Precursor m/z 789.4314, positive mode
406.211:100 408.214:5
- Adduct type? [2M+Na]+
- Which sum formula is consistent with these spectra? C22H29N3O3
- MS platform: Bruker timsTOF Pro 2
- CE: 40 eV
- CCS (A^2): 285.7
